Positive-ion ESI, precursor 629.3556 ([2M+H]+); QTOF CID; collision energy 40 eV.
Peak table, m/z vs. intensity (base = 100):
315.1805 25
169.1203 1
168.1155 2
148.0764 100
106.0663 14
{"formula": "C17H22N4O2", "smiles": "CC(=O)Nc1ccc(CNc2nnc(C3CCCCC3)o2)cc1"}
